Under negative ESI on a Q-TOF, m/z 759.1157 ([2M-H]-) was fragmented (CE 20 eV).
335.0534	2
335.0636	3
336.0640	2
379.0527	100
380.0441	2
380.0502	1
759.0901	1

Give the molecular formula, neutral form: C17H17ClN2O4S.
